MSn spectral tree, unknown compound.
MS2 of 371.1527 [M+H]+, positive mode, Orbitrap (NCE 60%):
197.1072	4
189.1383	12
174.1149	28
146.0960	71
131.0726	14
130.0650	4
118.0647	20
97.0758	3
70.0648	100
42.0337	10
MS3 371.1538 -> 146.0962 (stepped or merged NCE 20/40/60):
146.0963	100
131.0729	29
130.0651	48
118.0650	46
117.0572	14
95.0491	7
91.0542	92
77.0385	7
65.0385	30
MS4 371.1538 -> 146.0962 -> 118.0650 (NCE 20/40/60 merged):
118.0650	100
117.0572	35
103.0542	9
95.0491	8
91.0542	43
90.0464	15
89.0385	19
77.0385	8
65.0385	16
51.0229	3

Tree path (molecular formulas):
C19H23N4O2S+ -(C9H11N3O2S)-> C10H12N+ -(C2H4)-> C8H8N+
Formula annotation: C19H22N4O2S. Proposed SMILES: Cc1ccccc1N1CCN(CC2=NS(=O)(=O)c3ccccc3N2)CC1.
